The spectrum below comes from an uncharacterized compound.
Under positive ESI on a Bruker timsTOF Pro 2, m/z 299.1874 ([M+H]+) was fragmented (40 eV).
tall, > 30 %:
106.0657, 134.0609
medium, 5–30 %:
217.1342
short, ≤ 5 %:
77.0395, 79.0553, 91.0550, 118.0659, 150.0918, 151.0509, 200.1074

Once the [M+H]+ adduct is accounted for, M = 299.1874 - 1.0073 = 298.1801 Da.
With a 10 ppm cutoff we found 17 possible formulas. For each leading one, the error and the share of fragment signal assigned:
C14H23FN4O2 -1.3 ppm, 99%
C17H22N4O +2.6 ppm, 99%
C15H27N2O2P -3.0 ppm, 90%
C11H24F2N4O3 -5.1 ppm, 55%
C14H26N4OS -8.7 ppm, 88%
Fragment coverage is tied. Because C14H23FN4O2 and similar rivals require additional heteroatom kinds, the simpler C17H22N4O is chosen (+2.6 ppm; RDBE 9).
Identify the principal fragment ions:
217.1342 C13H17N2O+, loss of C4H6N2
134.0609 C8H8NO+, loss of C9H15N3
106.0657 C7H8N+, loss of C10H15N3O
Substructure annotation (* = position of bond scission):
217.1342 *C1CCCN(Cc2ccc(C(N)=O)cc2)C1
134.0609 *Cc1ccc(C(N)=O)cc1
Conclusion: 4-{[3-(4-methyl-1H-pyrazol-1-yl)piperidin-1-yl]methyl}benzamide, C17H22N4O, Cc1cnn(C2CCCN(Cc3ccc(C(N)=O)cc3)C2)c1.
Because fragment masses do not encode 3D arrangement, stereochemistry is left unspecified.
